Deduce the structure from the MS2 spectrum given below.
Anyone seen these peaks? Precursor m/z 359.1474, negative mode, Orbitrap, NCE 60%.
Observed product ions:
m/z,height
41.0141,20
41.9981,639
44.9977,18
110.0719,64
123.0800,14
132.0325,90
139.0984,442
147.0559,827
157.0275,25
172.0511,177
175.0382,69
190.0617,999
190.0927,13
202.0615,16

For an [M+HCOO]- ion, the uncharged species has mass 359.1474 - 44.9982 = 314.1492 Da.
Exam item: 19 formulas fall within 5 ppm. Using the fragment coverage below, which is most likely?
C15H18N6O2 +0.2 ppm, 100%
C12H22ClF3N4 +2.2 ppm, 65%
C10H19ClN10 +3.0 ppm, 92%
C12H19FN6O3 -3.4 ppm, 94%
Given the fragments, C15H18N6O2 is the most plausible formula (+0.2 ppm; RDBE 10).
Identify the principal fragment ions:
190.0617 C9H8N3O2-, loss of C7H11N3O2
172.0511 C9H6N3O-, loss of C7H13N3O3
147.0559 C8H7N2O-, loss of C8H12N4O3
139.0984 C6H11N4-, loss of C10H8N2O4
110.0719 C5H8N3-, loss of C11H11N3O4
41.9981 CNO-, loss of C15H19N5O3; cyanate
Here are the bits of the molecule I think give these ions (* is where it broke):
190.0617 *NC(=O)c1ccc2[nH]c(=O)n(C)c2c1
147.0559 *c1ccc2[nH]c(=O)n(C)c2c1
139.0984 *NCc1nc(C(C)C)n[nH]1
110.0719 *c1nc(C(C)C)n[nH]1
Verdict: CC(C)c1n[nH]c(CNC(=O)c2ccc3[nH]c(=O)n(C)c3c2)n1 (formula C15H18N6O2).
